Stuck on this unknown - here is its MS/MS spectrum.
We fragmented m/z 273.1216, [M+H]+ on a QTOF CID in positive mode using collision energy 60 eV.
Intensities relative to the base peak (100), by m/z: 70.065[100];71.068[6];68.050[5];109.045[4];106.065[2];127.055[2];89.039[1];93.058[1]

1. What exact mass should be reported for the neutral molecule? 272.1136
2. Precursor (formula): C13H16F3N2O+
3. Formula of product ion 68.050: C4H6N+
4. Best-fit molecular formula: C13H15F3N2O
5. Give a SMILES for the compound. O=C(Nc1cccc(CC(F)(F)F)c1)C1CCCN1
